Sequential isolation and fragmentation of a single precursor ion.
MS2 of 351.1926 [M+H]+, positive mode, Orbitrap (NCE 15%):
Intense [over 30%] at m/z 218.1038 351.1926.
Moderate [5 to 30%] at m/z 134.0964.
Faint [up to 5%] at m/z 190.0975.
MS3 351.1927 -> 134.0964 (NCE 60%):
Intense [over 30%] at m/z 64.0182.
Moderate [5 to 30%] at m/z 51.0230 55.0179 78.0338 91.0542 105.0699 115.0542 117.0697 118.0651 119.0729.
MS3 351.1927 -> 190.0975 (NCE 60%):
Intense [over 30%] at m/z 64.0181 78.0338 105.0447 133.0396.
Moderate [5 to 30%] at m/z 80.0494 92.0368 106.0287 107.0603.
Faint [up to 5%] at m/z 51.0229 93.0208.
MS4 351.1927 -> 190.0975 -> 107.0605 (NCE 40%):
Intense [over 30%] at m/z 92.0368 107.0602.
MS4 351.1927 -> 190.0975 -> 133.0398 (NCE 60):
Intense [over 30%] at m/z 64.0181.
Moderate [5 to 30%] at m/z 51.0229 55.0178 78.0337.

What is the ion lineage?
C19H23N6O+ -(C10H11N5O)-> C9H12N+
State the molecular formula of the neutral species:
C19H22N6O
Structure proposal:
CC(CNC(=O)c1cnc2c(c1)nnn2C)N1CCc2ccccc2C1
